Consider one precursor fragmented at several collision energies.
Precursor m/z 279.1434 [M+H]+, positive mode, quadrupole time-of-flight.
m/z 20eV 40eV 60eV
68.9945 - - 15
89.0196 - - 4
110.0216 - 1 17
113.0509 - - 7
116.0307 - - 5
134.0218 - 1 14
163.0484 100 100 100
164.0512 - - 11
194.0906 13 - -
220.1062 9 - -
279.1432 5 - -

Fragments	194.0906 C7H11F3N3+, 163.0484 C6H6F3N2+, 134.0218 C5H3F3N+, 68.9945 CF3+
Formula	C11H17F3N4O
Name	2-amino-N-methyl-N-{[1-methyl-3-(trifluoromethyl)-1H-pyrazol-4-yl]methyl}butanamide
Smiles	CCC(N)C(=O)N(C)Cc1cn(C)nc1C(F)(F)F
